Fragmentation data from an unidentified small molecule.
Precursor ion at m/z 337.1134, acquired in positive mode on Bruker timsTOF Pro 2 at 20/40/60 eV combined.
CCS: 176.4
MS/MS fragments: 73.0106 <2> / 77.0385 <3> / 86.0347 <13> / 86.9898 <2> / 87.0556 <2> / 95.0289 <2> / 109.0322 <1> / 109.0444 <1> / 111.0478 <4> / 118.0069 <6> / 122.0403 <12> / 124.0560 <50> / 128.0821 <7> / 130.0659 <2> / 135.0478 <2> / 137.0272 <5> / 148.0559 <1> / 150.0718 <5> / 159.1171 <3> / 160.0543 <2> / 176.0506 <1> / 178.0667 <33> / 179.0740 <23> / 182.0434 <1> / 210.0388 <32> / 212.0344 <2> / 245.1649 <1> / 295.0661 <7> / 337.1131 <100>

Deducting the [M+H]+ adduct from the precursor gives 337.1134 - 1.0073 = 336.1061 Da.
Elemental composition C15H17FN4O2S (+1.5 ppm, RDBE 9), picked from 83 formulas within 10 ppm.
Identify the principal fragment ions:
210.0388 C10H9FNOS+, loss of C5H9N3O
178.0667 C10H9FNO+, loss of C5H9N3OS
124.0560 C7H7FN+, loss of C8H11N3O2S
122.0403 C7H5FN+, loss of C8H13N3O2S
86.0347 C2H4N3O+, loss of C13H14FNOS
The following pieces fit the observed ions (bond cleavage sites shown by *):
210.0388 *SC1CCN(c2ccccc2F)C1=O
178.0667 *C1CCN(c2ccccc2F)C1=O
124.0560 *CN(*)c1ccccc1F
122.0403 *CN(*)c1ccccc1F
Our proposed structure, CCCn1c(O)nnc1SC1CCN(c2ccccc2F)C1=O, matches the formula C15H17FN4O2S.
